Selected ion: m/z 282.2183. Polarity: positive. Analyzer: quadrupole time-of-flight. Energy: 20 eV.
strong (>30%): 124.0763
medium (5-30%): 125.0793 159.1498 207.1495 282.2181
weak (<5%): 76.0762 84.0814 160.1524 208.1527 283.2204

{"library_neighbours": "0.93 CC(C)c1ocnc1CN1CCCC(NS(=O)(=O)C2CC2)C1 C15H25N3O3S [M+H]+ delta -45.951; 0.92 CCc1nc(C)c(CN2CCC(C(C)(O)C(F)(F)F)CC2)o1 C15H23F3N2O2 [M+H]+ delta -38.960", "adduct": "[M+H]+", "neutral_mass": "281.2103", "formula": "C15H27N3O2", "fragments": "207.1495 C12H19N2O+; 159.1498 C8H19N2O+; 124.0763 C7H10NO+; 84.0814 C5H10N+", "smiles": "CCc1nc(C)c(CN2CCC(N(C)CCO)CC2)o1", "name": "2-({1-[(2-ethyl-4-methyl-1,3-oxazol-5-yl)methyl]piperidin-4-yl}(methyl)amino)ethan-1-ol"}
